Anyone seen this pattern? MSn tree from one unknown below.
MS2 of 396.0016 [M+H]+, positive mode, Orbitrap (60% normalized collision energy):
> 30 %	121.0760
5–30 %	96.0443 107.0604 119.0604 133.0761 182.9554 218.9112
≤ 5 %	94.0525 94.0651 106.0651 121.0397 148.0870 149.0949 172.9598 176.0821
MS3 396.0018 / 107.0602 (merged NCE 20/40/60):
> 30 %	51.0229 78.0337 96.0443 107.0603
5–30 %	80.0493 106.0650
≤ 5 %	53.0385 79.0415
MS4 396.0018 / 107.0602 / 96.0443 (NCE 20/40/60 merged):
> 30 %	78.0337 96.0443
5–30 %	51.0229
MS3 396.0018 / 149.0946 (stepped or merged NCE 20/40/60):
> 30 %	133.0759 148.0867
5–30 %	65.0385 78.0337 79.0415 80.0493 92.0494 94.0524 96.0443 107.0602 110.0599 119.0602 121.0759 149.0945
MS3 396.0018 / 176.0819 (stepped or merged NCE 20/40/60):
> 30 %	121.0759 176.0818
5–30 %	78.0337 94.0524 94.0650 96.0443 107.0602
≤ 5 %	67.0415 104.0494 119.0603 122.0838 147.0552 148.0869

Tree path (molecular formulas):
C15H15BrN3O3S+, minus C9H8BrNO3S gives C6H7N2+
C15H15BrN3O3S+, minus C7H4BrO3S gives C8H11N3+
C15H15BrN3O3S+, minus C6H5BrO2S gives C9H10N3O+
What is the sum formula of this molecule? C15H14BrN3O3S. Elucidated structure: O=C1CN(S(=O)(=O)c2ccc(Br)cc2)CCN1c1ccccn1.
